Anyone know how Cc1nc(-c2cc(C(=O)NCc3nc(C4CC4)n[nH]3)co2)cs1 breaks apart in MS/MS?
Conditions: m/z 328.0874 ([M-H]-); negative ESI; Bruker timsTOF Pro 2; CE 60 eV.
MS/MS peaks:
Big peaks, > 30 %: [94.996 122.990]
Mid-size peaks, 5–30 %: [80.983 108.057 [C5H6N3-] 164.016 [C8H6NOS-] 164.019 [C8H6NOS-]]
Small peaks, ≤ 5 %: [131.035 [C6H3N4-]]
CCS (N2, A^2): 191.3
